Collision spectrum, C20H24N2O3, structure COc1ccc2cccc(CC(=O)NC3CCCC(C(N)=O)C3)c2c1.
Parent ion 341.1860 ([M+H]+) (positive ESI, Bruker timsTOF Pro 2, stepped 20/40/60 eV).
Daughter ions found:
81.070 3 C6H9+
83.086 5 C6H11+
125.108 3 C7H13N2+
126.092 100 C7H12NO+
128.063 16 C10H8+
141.071 3 C11H9+
156.058 8 C11H8O+
171.081 70 C12H11O+
199.076 12 C13H11O2+
324.160 4 C20H22NO3+
341.187 8 C20H25N2O3+
Ion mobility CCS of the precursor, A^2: 182.3
